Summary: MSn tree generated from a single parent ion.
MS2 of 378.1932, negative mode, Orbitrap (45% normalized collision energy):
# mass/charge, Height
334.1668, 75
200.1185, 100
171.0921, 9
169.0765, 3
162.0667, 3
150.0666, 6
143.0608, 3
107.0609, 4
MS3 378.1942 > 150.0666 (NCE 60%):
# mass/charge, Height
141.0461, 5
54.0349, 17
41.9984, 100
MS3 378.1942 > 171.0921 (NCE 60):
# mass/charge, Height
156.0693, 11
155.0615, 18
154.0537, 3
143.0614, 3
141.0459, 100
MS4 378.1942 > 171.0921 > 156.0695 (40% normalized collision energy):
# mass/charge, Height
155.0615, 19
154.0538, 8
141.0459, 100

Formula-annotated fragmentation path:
C21H24N5O2- -(C14H16N2O)-> C7H8N3O-
C21H24N5O2- -(C10H13N3O2)-> C11H11N2- -(CH3)-> C10H8N2-
1. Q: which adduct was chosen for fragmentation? [M-H]-
2. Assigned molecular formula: C21H25N5O2
3. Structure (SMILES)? CC1Cc2c(C(=O)N3CCC(c4c[nH]c5ncccc45)CC3)n[nH]c2C(C)O1
